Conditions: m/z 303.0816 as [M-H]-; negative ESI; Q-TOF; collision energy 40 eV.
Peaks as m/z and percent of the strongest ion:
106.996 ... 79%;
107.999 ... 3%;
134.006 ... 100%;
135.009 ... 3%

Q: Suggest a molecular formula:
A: C15H16N2O3S
Q: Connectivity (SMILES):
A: CC1CN(C(=O)c2cccc3scnc23)CC1(C)C(=O)O
